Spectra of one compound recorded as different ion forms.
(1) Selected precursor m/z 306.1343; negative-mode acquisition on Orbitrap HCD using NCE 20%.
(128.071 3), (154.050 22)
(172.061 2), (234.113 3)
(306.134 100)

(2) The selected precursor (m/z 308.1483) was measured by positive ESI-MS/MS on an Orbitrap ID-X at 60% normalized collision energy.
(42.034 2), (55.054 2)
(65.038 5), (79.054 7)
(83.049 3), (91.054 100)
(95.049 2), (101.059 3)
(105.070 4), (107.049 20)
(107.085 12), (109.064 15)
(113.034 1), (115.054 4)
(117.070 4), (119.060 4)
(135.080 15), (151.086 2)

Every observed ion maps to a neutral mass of 307.1416 from 306.1343 as [M-H]-, 307.1410 from 308.1483 as [M+H]+.
Question: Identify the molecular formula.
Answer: C16H21NO5
Question: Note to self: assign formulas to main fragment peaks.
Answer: from the [M+H]+ precursor, 135.080 C9H11O+; 109.064 C7H9O+; 107.085 C8H11+; 107.049 C7H7O+; 91.054 C7H7+
Question: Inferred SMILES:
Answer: CCOc1ccccc1CNC(=O)C1CC(C)C(C(=O)O)O1
